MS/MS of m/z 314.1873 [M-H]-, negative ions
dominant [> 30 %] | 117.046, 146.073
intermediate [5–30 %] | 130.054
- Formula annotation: C18H25N3O2
- Product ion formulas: 146.073 C8H8N3-; 130.054 C8H6N2-; 117.046 C7H5N2-
- What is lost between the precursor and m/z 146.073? C10H16O2
- Anyone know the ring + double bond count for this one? 8
- Compound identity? 2-cyclobutyl-2-hydroxy-N-{[1-(propan-2-yl)-1H-1,3-benzodiazol-2-yl]methyl}propanamide
- Predicted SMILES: CC(C)n1c(CNC(=O)C(C)(O)C2CCC2)nc2ccccc21
- Instrument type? Bruker timsTOF Pro 2
- Which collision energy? 60 eV
- CCS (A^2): 179.2
